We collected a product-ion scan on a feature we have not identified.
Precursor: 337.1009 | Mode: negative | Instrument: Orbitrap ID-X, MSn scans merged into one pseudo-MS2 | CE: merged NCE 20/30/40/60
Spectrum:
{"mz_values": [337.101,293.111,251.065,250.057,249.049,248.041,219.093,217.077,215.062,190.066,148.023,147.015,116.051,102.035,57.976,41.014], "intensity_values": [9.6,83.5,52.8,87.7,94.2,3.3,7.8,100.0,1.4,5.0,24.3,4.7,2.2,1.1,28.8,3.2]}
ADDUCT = [M-H]-
FORMULA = C19H18N2O2S
SMILES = CCC(Sc1nc(-c2ccccc2)c(-c2ccccc2)[nH]1)C(=O)O
